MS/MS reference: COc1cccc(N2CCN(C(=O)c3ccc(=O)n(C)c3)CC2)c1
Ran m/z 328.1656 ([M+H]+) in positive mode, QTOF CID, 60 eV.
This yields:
large (>30%): m/z 95.0130 108.0448 [C6H6NO+] 136.0396 [C7H6NO2+]
medium (5-30%): m/z 68.0496 [C4H6N+] 79.0181 [C5H3O+] 80.0497 [C5H6N+] 84.0448 [C4H6NO+] 110.0608 [C6H8NO+] 120.0450 [C7H6NO+] 138.0554 [C7H8NO2+]
small (<5%): m/z 134.0596 [C8H8NO+] 165.0668 [C8H9N2O2+]
Collision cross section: 185.0
